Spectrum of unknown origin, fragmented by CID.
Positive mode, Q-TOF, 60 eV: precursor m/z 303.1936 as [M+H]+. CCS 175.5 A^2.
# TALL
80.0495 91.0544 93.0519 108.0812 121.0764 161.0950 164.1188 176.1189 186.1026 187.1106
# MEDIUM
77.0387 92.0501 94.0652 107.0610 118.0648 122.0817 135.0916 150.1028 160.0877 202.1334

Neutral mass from [M+H]+: 303.1936 - 1.0073 = 302.1863 Da.
Got 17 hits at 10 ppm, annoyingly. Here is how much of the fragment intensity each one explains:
C12H23FN6O2 -1.1 ppm, 63%
C15H22N6O +2.7 ppm, 91%
C13H27N4O2P -2.8 ppm, 63%
C19H26O3 -6.2 ppm, 56%
The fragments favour C15H22N6O (+2.7 ppm; RDBE 8).
Main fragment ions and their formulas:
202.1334 C12H16N3+, loss of C3H7N3O
186.1026 C11H12N3+, loss of C4H11N3O
176.1189 C10H14N3+, loss of C5H9N3O
164.1188 C9H14N3+, loss of C6H9N3O
135.0916 C8H11N2+, loss of C7H12N4O
121.0764 C7H9N2+, loss of C8H14N4O
118.0648 C8H8N+, loss of C7H15N5O
107.0610 C6H7N2+, loss of C9H16N4O
80.0495 C5H6N+, loss of C10H17N5O
Cleavage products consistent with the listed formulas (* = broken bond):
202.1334 *C1CN(c2nc(CC)cc(CC)n2)CC1*
176.1189 *CN(C*)c1nc(CC)cc(CC)n1
135.0916 *c1nc(CC)cc(CC)n1
Verdict: CCc1cc(CC)nc(N2CC(OC)C(c3c[nH]nn3)C2)n1 (formula C15H22N6O).
